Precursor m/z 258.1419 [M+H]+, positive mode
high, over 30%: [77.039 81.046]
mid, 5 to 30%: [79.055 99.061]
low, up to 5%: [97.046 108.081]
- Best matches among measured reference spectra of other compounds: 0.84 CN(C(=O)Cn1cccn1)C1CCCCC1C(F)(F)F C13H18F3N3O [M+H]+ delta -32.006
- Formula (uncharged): C12H17F2N3O
- Annotate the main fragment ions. 99.061 C6H8F+
- Which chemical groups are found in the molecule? amide; pyrazole
- Elucidated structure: CN(C(=O)Cn1cccn1)C1CCC(F)(F)CC1
- MS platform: Bruker timsTOF Pro 2
- CE: 60 eV
- Collision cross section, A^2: 158.4
